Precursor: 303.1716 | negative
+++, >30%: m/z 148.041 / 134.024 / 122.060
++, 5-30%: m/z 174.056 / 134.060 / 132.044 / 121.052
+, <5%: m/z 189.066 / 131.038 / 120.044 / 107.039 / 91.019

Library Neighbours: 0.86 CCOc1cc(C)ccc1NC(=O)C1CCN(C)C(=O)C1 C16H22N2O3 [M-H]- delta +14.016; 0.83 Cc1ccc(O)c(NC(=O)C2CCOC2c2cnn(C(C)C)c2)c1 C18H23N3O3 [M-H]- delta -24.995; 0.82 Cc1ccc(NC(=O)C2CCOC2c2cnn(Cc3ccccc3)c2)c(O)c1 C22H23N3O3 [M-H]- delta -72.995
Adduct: [M-H]-
Formula: C17H24N2O3
Fragments: 174.056 C10H8NO2-; 148.041 C8H6NO2-; 134.060 C8H8NO-; 134.024 C7H4NO2-; 132.044 C8H6NO-; 122.060 C7H8NO-; 121.052 C7H7NO-
Name: 4-cyclopentyl-N-(3-hydroxy-4-methylphenyl)morpholine-3-carboxamide
Smiles: Cc1ccc(NC(=O)C2COCCN2C2CCCC2)cc1O
Instrument: Bruker timsTOF Pro 2
Collision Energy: 60 eV
Ccs: 177.7
